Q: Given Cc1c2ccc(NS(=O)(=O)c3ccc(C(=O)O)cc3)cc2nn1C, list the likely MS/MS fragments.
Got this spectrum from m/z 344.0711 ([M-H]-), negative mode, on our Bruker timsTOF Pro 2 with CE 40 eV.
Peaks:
ABUNDANT, >30%: 221.0960. LESS ABUNDANT, 5-30%: 220.0890, 208.1130, 265.0880, 285.0578, 236.1178, 194.0841. LOW ABUNDANCE, <5%: 160.0883 [C9H10N3-], 145.0640, 141.0018 [C6H5O2S-], 123.0448 [C7H7O2-], 195.0928, 93.0341 [C6H5O-], 192.0822, 94.0166.
